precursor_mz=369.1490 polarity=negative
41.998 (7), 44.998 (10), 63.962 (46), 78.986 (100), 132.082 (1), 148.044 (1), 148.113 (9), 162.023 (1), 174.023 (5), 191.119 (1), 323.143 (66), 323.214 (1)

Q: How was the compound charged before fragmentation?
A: [M+HCOO]-
Q: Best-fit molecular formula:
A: C16H24N2O3S
Q: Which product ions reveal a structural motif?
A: 41.998 = cyanate
Q: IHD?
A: 6
Q: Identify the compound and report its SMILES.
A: CC(C)(C)c1ccc(NC(=O)N2CCC(S(C)(=O)=O)C2)cc1
Q: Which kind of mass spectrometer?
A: Orbitrap ID-X, MSn scans merged into one pseudo-MS2
Q: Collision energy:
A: merged NCE 15/20/40/60
